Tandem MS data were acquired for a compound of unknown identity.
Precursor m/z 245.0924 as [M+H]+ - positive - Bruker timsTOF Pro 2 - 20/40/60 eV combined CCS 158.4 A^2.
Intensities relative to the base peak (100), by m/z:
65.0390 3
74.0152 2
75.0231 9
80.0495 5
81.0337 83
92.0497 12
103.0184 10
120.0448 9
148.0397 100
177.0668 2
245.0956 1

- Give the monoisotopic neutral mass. 244.0848
- Elemental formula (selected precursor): C13H13N2O3+
- What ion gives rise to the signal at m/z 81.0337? C5H5O+
- Deduce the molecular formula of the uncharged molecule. C13H12N2O3
- How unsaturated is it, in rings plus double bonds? 9
- Top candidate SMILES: NC(=O)c1cccc(C(=O)NCc2ccoc2)c1
